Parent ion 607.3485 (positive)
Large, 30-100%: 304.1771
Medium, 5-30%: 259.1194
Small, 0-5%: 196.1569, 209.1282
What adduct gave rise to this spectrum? [2M+H]+
MolecularFormula: C15H21N5O2
Product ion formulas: 304.1771 C15H22N5O2+, 259.1194 C13H15N4O2+
Double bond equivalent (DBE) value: 8
2D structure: c1(CC(=O)N2Cc3nnc(C)n3CC2CN(C)C)ccoc1
MS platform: Bruker timsTOF Pro 2
Which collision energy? 20/40/60 eV combined
CCS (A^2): 276.8
